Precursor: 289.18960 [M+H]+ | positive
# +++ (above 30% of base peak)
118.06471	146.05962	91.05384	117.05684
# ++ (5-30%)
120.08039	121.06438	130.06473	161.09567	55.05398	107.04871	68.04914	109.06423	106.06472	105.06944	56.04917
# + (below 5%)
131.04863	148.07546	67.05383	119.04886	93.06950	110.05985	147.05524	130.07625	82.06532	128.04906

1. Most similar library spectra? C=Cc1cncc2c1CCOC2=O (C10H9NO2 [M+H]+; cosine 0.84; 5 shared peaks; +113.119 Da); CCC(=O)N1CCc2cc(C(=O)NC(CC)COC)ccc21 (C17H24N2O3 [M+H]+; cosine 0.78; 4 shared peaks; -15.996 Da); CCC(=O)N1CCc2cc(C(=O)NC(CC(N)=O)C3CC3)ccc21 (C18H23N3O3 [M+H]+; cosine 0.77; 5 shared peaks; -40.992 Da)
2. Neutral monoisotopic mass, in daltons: 288.1838
3. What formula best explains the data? C17H24N2O2
4. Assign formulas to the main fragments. 146.05962 C9H8NO+; 120.08039 C8H10N+; 118.06471 C8H8N+; 117.05684 C8H7N+; 91.05384 C7H7+
5. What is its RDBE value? 7
6. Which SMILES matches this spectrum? CCCC1(CO)CCN(C(=O)c2cccnc2C2CC2)C1
7. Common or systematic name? [1-(2-cyclopropylpyridine-3-carbonyl)-3-propylpyrrolidin-3-yl]methanol
8. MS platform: Orbitrap ID-X
9. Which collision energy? NCE 60%
